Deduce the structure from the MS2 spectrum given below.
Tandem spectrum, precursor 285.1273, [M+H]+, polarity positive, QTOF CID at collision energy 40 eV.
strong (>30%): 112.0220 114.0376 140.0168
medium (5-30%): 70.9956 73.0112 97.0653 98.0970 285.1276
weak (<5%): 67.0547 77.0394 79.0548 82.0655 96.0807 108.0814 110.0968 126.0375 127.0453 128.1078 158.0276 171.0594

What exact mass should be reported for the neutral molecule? 284.1195
What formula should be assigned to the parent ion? C13H21N2O3S+
Main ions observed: 171.0594 C7H11N2OS+, 140.0168 C6H6NOS+, 128.1078 C7H14NO+, 114.0376 C5H8NS+, 112.0220 C5H6NS+, 110.0968 C7H12N+, 98.0970 C6H12N+, 97.0653 C6H9O+
Composition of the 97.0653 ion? C6H9O+
Which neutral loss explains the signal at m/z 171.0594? C6H10O2
Give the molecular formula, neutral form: C13H20N2O3S
Equivalents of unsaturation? 5
What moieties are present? amide, alcohol, thiazole
Structure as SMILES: Cc1nc(C)c(C(=O)N(C)CC2(O)CCOCC2)s1
